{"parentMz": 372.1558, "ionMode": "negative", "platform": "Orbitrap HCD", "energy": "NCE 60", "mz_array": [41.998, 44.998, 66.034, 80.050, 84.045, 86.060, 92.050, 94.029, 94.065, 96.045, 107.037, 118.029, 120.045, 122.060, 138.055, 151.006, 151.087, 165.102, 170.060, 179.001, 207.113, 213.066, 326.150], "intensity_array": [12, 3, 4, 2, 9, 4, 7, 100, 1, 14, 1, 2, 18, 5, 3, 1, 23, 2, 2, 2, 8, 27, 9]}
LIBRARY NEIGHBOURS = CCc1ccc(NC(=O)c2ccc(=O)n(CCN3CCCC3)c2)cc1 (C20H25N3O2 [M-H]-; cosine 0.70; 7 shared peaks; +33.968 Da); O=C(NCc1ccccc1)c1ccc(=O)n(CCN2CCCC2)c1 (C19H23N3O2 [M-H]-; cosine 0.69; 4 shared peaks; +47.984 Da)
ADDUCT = [M+HCOO]-
NEUTRAL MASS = 327.1583
CANDIDATE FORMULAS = C18H21N3O3 (-2.1 ppm), C11H18FN9O2 (+2.6 ppm), C10H23ClFN7O2 (-3.0 ppm), C11H27ClN5O2P (-4.6 ppm), C13H24F3N3OS (-5.0 ppm); 18 CHNOPSFCl formulas within 5 ppm
FORMULA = C18H21N3O3
FRAGMENTS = 213.066 C12H9N2O2-; 151.087 C8H11N2O-; 94.029 C5H4NO-
GROUPS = amide; tertiary amine; benzene ring; pyridine; morpholine
SMILES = O=C(Nc1ccccc1)c1ccc(=O)n(CCN2CCOCC2)c1
NAME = 1-[2-(MORPHOLIN-4-YL)ETHYL]-6-OXO-N-PHENYL-1,6-DIHYDROPYRIDINE-3-CARBOXAMIDE
